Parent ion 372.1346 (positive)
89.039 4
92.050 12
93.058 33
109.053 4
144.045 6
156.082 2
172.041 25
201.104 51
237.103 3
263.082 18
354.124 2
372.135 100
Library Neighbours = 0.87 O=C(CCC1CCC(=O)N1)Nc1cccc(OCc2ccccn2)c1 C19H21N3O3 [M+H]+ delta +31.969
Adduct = [M+H]+
Candidate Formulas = C22H17N3O3 (+0.9 ppm), C13H26ClN3O5S (-2.3 ppm), C15H22N3O6P (+7.3 ppm); 96 CHNOPSFCl formulas within 10 ppm
Formula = C22H17N3O3
Smiles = O=C(Nc1cccc(OCc2ccccn2)c1)c1c[nH]c(=O)c2ccccc12
Instrument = Bruker timsTOF Pro 2
Collision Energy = stepped 20/40/60 eV
Ccs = 186.6
